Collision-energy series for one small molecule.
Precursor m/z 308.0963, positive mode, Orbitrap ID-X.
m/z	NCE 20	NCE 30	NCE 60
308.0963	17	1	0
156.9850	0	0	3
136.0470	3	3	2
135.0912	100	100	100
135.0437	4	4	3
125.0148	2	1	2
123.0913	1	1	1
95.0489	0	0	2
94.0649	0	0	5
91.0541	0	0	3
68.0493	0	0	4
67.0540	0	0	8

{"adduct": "[M+H]+", "formula": "C15H15ClFN3O", "smiles": "Cn1nc(CNC(=O)c2c(F)cccc2Cl)cc1C1CC1"}
